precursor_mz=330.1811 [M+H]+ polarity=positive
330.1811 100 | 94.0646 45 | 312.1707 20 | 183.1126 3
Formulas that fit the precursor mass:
C18H23N3O3 (-0.4 ppm), C14H27F3NO2P (+2.0 ppm), C12H24N7O2P (+2.8 ppm), C13H26F3N3OS (-3.2 ppm), C13H23F4N3O2 (+3.6 ppm); 17 CHNOPSFCl formulas within 5 ppm
Neutral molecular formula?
C18H23N3O3
Losses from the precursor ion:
H2O (water) to 312.1707
Moieties:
amide, alcohol, pyridine, piperidine
2D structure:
c1(CC(=O)N2CCC(O)(Cc3ccncc3)CC2)c(C)noc1C
MS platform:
Orbitrap ID-X
Collision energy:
NCE 20%
